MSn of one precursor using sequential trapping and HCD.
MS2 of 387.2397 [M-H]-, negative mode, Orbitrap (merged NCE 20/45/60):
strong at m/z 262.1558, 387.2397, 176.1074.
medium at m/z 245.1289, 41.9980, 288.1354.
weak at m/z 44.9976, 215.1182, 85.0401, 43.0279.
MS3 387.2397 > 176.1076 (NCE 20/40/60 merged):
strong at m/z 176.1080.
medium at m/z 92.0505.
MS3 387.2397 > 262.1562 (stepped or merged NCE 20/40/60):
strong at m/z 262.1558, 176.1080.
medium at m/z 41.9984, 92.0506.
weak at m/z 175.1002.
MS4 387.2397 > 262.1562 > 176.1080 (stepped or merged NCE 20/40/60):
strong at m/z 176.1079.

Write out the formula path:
C21H31N4O3- -(C10H17N3O2)-> C11H14NO-
C21H31N4O3- -(C7H11NO)-> C14H20N3O2- -(C3H6N2O)-> C11H14NO-
formula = C21H32N4O3
smiles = C(=O)(Nc1ccc(C(=O)NCCNC(=O)NC2CCCCC2)cc1)C(C)(C)C
